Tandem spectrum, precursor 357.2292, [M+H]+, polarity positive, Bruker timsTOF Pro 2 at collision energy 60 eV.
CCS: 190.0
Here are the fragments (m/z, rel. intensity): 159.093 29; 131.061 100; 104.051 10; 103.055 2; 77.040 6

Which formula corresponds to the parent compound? C20H28N4O2
Functional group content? amide; tertiary amine; benzene ring; piperidine; morpholine; pyrazole
Proposed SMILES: CCn1nc(CN2CCCC(C(=O)N3CCOCC3)C2)c2ccccc21
